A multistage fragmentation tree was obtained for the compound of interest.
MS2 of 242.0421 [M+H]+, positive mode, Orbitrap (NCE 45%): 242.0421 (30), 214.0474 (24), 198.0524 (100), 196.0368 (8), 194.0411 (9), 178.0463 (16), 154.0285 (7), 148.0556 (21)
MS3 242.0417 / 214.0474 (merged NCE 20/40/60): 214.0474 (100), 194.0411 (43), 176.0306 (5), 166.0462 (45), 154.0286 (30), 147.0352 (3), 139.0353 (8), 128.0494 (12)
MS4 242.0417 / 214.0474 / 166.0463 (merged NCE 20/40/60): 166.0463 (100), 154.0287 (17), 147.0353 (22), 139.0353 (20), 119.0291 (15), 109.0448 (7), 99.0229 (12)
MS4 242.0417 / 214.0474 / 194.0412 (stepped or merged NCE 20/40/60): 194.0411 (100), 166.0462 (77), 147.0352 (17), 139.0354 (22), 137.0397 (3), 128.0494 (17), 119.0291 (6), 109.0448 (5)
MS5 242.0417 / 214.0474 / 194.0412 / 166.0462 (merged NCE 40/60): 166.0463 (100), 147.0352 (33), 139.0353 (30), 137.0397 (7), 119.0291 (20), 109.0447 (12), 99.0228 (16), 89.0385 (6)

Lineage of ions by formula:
C11H7F3NO2+, minus CO gives C10H7F3NO+, minus FH gives C10H6F2NO+, minus CO gives C9H6F2N+
Formula: C11H6F3NO2
Smiles: c1ccc2c(C(F)(F)F)c(C(=O)O)cnc2c1
